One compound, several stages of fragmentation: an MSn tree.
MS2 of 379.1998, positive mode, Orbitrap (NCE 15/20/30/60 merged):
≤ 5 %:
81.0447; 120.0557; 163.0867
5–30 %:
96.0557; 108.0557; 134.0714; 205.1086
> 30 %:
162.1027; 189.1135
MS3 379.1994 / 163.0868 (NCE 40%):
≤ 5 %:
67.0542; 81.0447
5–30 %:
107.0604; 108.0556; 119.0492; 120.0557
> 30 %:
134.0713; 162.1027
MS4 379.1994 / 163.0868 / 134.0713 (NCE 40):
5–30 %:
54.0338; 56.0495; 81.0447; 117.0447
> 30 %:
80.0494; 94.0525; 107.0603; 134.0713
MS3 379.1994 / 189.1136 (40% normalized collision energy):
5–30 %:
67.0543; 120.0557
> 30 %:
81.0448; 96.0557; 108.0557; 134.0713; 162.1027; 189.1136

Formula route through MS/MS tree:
C19H23N8O+, minus C9H10N4O gives C10H13N4+
- Ionization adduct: [M+H]+
- Formula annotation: C19H22N8O
- Structure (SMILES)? Cc1ccc(-c2nnn(CC(=O)NC3CCCN(c4cccnn4)C3)n2)cc1
